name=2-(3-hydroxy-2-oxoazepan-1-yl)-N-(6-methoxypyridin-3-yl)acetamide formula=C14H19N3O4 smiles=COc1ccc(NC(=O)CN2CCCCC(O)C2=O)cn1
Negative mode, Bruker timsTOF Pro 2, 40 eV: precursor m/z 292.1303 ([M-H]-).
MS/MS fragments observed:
- BIG PEAKS [over 30%]: 135.020 [C6H3N2O2-]
- MID-SIZE PEAKS [5 to 30%]: 123.056 [C6H7N2O-] / 108.033 [C5H4N2O-]
- SMALL PEAKS [up to 5%]: 246.124 [C13H16N3O2-] / 165.055 / 107.024 [C5H3N2O-]
Ion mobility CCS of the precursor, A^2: 172.8
